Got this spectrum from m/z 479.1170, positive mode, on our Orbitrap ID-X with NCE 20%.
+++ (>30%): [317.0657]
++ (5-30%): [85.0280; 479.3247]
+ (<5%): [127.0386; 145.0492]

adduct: [M+H]+
candidate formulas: C22H22O12 (-2.9 ppm), C13H24FN4O12P (-3.2 ppm), C22H13F3N8O2 (-3.4 ppm), C21H29Cl2O6P (+3.9 ppm), C24H25ClF2N2S2 (-3.9 ppm); 221 CHNOPSFCl formulas within 5 ppm
formula: C22H22O12
fragments: 317.0657 C16H13O7+, 145.0492 C6H9O4+, 85.0280 C4H5O2+
name: Isorhamnetin 3-galactoside
smiles: COc1cc(-c2oc3cc(O)cc(O)c3c(=O)c2OC2OC(CO)C(O)C(O)C2O)ccc1O
reported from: Ginkgo biloba, Brassica rapa, Anthyllis onobrychoides, Warburgia stuhlmannii and 64 more
